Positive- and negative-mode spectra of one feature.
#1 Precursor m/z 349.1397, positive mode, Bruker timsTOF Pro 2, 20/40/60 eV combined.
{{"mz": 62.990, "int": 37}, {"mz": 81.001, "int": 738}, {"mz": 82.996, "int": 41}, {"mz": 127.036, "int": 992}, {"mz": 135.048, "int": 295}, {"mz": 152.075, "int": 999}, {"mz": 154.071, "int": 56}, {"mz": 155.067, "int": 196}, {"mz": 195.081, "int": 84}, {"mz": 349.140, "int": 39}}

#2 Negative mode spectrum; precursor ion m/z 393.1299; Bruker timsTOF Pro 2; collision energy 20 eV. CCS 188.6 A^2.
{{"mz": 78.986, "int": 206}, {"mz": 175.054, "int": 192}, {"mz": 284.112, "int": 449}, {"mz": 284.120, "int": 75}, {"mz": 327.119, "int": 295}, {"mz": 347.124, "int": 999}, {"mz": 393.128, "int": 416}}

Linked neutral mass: 348.1324 from 349.1397 as [M+H]+; 348.1317 from 393.1299 as [M+HCOO]-
Formula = C15H22F2N2O3S
Fragments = from the [M+HCOO]- precursor, 347.124 C15H21F2N2O3S-; 327.119 C15H20FN2O3S-; 175.054 C6H11N2O2S-; 78.986 CH3O2S-
Smiles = C(CS(C)(=O)=O)C(C)NC(=O)NC(CC)c1ccc(F)cc1F
